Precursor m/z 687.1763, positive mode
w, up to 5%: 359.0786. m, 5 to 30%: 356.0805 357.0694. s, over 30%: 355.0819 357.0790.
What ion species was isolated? [2M+Na]+
Deduce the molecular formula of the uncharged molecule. C17H17ClN2O3
Formula, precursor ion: C34H34Cl2N4NaO6+
Note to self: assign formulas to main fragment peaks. 355.0819 C17H17ClN2NaO3+
Instrument: Bruker timsTOF Pro 2
Which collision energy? 60 eV
CCS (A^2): 254.1
